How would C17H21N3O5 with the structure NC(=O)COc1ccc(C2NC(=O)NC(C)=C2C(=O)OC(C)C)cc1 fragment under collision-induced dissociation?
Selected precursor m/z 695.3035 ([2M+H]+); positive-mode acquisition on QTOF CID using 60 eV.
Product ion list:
S over 30%: 155.046. M 5 to 30%: 197.093 / 137.035 / 205.064. W up to 5%: 148.041.
